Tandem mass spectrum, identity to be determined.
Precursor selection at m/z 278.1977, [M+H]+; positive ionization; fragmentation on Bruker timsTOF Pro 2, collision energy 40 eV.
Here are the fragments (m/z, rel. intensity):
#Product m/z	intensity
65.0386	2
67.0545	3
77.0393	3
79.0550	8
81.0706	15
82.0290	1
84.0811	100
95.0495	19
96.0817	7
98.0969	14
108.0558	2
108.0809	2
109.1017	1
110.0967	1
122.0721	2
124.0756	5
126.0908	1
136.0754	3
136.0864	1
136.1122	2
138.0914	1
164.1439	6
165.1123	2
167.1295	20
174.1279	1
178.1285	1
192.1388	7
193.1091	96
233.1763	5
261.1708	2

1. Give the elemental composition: C14H23N5O
2. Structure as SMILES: CC(N)(C(=O)N1CCCC(Cn2cncn2)C1)C1CC1
